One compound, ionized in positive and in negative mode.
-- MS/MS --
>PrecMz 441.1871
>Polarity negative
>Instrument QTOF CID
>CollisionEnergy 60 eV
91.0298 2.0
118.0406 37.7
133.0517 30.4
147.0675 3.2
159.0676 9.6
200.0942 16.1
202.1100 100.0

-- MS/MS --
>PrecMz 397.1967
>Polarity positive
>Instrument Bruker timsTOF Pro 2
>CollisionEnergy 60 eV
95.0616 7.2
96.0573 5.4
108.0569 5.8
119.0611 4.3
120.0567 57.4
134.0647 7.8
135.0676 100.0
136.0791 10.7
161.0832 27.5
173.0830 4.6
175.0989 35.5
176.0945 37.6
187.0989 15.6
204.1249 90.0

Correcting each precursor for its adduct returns 396.1889 from 441.1871 as [M+HCOO]-, 396.1894 from 397.1967 as [M+H]+.
Question: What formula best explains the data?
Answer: C18H23F3N6O
Question: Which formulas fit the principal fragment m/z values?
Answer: from the [M+HCOO]- precursor, 202.1100 C10H12N5-; 200.0942 C10H10N5-; 159.0676 C8H7N4-; 133.0517 C6H5N4-; 118.0406 C6H4N3-
Question: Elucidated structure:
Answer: O=C(NC(C1CCCC1)C(F)(F)F)N1CCC(Nc2ccc3nccn3n2)C1
